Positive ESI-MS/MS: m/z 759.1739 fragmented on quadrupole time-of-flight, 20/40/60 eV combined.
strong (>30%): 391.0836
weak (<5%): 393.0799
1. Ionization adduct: [2M+Na]+
2. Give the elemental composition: C17H18ClFN2O4
